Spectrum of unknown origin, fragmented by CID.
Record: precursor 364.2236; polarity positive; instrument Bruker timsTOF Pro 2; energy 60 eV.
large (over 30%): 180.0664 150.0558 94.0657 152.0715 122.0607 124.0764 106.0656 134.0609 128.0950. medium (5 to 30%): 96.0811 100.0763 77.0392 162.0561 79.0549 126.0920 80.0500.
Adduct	[M+H]+
Formula	C19H29N3O4
Rdbe	7
Groups	amide, tertiary amine, morpholine, pyrrolidine
Smiles	CCC1CN(C(=O)c2coc(C3CCOCC3)n2)CC1N1CCOCC1
